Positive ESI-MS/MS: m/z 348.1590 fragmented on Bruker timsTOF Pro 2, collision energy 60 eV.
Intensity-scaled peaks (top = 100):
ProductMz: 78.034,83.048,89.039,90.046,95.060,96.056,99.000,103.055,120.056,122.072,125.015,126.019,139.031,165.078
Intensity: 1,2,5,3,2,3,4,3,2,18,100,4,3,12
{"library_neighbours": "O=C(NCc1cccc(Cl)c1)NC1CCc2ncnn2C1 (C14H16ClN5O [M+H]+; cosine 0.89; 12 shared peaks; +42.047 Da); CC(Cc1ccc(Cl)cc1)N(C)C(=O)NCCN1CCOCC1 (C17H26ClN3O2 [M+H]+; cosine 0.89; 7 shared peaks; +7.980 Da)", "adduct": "[M+H]+", "formula": "C17H22ClN5O", "fragments": "165.078 C7H9N4O+; 125.015 C7H6Cl+; 122.072 C6H8N3+; 96.056 C4H6N3+; 89.039 C7H5+", "smiles": "CC(C)C(NC(=O)NC1CCc2ncnn2C1)c1ccccc1Cl", "name": "1-[1-(2-chlorophenyl)-2-methylpropyl]-3-{5H,6H,7H,8H-[1,2,4]triazolo[1,5-a]pyridin-6-yl}urea"}
